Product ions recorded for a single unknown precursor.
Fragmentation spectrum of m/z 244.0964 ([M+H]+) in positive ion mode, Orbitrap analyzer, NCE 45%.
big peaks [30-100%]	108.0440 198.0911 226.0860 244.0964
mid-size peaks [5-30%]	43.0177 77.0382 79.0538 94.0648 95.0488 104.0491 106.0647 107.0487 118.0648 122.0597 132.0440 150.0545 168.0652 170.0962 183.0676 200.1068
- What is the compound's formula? C14H13NO3
- So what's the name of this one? 2,4-dimethyl-6-oxo-1-phenyl-1,6-dihydropyridine-3-carboxylic acid
- Best-matching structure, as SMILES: Cc1cc(=O)n(-c2ccccc2)c(C)c1C(=O)O
